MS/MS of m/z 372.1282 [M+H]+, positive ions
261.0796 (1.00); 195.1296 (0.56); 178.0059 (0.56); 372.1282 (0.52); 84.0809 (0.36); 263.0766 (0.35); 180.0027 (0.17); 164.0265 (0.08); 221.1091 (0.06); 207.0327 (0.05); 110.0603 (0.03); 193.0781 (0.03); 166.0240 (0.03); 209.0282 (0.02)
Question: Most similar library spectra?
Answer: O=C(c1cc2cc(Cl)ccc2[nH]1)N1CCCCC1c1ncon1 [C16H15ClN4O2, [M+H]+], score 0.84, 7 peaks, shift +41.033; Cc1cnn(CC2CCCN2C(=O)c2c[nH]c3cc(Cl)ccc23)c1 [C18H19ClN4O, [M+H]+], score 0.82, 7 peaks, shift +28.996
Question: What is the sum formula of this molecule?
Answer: C20H19ClFN3O
Question: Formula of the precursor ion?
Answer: C20H20ClFN3O+
Question: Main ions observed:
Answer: 261.0796 C14H14ClN2O+, 207.0327 C10H8ClN2O+, 195.1296 C11H16FN2+, 178.0059 C9H5ClNO+, 84.0809 C5H10N+
Question: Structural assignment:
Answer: O=C(c1[nH]c2ccccc2c1Cl)N1CCC(Nc2ccc(F)cc2)CC1
Question: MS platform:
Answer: Bruker timsTOF Pro 2
Question: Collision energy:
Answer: 20 eV
Question: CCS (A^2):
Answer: 186.8
